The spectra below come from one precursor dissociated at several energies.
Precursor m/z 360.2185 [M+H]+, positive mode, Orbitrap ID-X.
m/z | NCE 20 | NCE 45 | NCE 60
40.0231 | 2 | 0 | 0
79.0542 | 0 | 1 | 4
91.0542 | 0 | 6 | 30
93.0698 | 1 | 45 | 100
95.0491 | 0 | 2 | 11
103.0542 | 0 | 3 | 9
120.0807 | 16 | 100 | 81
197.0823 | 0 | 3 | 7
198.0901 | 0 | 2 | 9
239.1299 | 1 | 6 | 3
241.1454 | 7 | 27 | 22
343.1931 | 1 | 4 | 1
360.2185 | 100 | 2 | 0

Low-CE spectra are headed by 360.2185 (C22H26N5+); high-CE spectra are headed by 93.0698 (C7H9+).
1. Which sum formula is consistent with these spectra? C22H25N5
2. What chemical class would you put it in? Quinolines and derivatives / Imidazoquinolines
3. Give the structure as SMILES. CCCCc1nc2c(N)nc3ccccc3c2n1Cc1ccc(CN)cc1
4. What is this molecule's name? TLR7/8 agonist 1
